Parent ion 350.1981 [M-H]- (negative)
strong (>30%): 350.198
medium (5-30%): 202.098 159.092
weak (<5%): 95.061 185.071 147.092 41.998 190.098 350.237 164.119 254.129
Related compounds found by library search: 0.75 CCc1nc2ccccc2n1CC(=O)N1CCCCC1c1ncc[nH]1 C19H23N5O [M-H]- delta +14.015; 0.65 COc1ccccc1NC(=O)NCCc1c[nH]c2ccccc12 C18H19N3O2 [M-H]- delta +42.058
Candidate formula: C20H25N5O
Which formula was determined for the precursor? C20H24N5O-
Main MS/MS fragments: 202.098 C11H12N3O-, 185.071 C11H9N2O-, 159.092 C10H11N2-, 95.061 C5H7N2-
Any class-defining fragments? 41.998 = cyanate
Identity: 2-(3,5-dimethyl-1H-pyrazol-4-yl)-N-[2-(1H-indol-3-yl)ethyl]pyrrolidine-1-carboxamide
Compound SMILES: Cc1n[nH]c(C)c1C1CCCN1C(=O)NCCc1c[nH]c2ccccc12
MS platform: Orbitrap ID-X
CE: 20% (normalized)
